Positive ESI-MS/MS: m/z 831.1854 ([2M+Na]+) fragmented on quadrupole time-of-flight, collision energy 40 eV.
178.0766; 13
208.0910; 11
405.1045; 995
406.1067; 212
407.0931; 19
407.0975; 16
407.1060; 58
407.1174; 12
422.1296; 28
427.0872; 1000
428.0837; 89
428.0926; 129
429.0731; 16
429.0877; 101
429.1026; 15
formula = C15H18F2N4O5S
smiles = COc1ccc(NC(=O)C(C)n2nc(C(F)F)c(S(C)(=O)=O)n2)cc1OC
